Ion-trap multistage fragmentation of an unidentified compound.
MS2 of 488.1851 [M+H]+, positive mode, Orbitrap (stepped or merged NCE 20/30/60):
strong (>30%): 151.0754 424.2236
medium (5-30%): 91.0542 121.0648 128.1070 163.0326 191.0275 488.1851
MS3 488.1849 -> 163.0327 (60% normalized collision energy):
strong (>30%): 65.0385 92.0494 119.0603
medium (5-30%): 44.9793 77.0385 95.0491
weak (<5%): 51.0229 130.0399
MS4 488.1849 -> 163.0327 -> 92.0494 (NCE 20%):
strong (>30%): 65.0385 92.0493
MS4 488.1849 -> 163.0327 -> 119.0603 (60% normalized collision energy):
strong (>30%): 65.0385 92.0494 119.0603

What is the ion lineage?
C24H30N3O6S+ -(C16H23NO6)-> C8H7N2S+ -(C2HNS)-> C6H6N+
C24H30N3O6S+ -(C16H23NO6)-> C8H7N2S+ -(CS)-> C7H7N2+
1. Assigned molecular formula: C24H29N3O6S
2. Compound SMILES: COc1cc(CS(=O)(=O)c2nc3ccccc3n2CC(=O)N2CC(C)OC(C)C2)cc(OC)c1
